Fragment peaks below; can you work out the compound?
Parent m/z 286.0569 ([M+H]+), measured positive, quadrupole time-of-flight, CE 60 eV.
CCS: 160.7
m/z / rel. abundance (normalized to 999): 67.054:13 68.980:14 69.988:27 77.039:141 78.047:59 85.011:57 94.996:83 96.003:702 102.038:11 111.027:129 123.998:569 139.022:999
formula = C12H15NO3S2
smiles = CCc1ccc(C(=O)NC2(C(=O)O)CCSC2)s1
